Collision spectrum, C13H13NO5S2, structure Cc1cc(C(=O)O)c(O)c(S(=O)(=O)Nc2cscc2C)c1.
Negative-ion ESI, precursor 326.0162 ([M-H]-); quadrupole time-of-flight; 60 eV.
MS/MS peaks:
Ion m/z:
122.037,106.043,150.032,107.051,98.007
RelativeIntensity:
100,20,10,8,2
CCS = 166.6
